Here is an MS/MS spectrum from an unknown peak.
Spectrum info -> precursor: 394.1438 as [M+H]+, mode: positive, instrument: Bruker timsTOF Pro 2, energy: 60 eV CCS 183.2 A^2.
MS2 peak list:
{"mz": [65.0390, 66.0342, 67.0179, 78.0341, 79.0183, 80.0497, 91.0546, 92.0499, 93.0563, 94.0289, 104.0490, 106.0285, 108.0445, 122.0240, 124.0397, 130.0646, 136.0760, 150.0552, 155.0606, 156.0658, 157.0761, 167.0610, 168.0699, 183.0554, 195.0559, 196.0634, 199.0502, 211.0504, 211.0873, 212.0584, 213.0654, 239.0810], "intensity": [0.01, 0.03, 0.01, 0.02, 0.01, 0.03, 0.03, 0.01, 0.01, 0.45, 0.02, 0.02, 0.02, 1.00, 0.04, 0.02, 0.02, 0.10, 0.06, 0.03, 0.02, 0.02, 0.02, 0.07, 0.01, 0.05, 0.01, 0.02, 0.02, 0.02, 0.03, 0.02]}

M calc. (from [M+H]+): 394.1438 - 1.0073 = 393.1365 Da
Of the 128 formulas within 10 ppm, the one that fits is C18H23N3O5S (+1.7 ppm, RDBE 9).
Main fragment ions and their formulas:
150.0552 C8H8NO2+, loss of C10H16N2O3S
124.0397 C6H6NO2+, loss of C12H18N2O3S
122.0240 C6H4NO2+, loss of C12H20N2O3S
94.0289 C5H4NO+, loss of C13H20N2O4S
66.0342 C4H4N+, loss of C14H20N2O5S
Bond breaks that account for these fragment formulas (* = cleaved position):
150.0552 *C(=O)c1cccnc1OCC
124.0397 *Oc1ncccc1C(*)=O
122.0240 *Oc1ncccc1C(*)=O
94.0289 *Oc1ncccc1*
Answer: C18H23N3O5S, CCOc1ccc(NC(=O)c2cccnc2OCC)cc1S(=O)(=O)N(C)C
